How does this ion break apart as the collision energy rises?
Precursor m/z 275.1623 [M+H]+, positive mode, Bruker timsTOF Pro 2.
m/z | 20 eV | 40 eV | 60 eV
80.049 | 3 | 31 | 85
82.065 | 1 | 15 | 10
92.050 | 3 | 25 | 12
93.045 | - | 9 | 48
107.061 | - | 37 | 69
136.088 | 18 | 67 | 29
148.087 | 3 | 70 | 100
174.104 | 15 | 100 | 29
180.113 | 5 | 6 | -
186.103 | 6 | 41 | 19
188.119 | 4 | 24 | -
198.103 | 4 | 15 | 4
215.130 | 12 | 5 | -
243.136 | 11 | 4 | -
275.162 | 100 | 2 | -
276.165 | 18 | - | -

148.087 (C8H10N3+) becomes the base peak at high energy, while 275.162 (C13H19N6O+) holds that role at low energy.
Q: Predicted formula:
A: C13H18N6O
Q: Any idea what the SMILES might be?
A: COC1CN(c2ncc(C)c(C)n2)CC1c1c[nH]nn1
